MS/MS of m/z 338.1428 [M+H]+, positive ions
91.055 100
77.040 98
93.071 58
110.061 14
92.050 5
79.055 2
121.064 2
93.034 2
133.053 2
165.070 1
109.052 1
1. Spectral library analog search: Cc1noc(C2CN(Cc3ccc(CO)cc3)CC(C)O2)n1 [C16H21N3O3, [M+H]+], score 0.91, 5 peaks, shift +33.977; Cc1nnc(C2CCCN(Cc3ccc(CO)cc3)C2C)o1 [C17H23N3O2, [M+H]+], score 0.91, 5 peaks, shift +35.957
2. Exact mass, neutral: 337.1348
3. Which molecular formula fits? C17H23NO4S
4. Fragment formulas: 110.061 C6H8NO+, 93.071 C7H9+, 92.050 C6H6N+, 91.055 C7H7+, 77.040 C6H5+
5. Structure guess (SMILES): CCCOc1ccccc1NC(=O)C1CC12CCS(=O)(=O)CC2
6. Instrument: Bruker timsTOF Pro 2
7. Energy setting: 60 eV
8. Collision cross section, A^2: 178.4
